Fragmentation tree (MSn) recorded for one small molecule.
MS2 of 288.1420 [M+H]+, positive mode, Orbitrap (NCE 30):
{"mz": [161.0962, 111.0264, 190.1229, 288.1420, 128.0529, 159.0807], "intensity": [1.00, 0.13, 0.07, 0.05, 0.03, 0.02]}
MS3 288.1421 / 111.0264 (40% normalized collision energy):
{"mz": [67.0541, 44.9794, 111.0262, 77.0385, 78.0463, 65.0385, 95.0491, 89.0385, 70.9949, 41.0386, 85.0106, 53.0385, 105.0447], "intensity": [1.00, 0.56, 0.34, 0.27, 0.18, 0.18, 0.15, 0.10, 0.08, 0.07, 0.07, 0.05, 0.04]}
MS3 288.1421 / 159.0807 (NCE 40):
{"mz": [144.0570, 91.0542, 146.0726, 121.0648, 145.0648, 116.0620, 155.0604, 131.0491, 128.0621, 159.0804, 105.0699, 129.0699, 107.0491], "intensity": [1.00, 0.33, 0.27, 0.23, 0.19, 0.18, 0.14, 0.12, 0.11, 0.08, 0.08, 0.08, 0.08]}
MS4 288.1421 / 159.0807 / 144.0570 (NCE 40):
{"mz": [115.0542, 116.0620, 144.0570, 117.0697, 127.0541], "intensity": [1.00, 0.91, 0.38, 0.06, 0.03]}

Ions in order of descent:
C17H22NOS+, minus C11H15NO gives C6H7S+
C17H22NOS+, minus C6H11NS gives C11H11O+, minus CH3 gives C10H8O+
{"formula": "C17H21NOS", "class": "Benzenoids > Tetralins", "smiles": "COc1cccc2c1CCC(NCCc1cccs1)C2"}
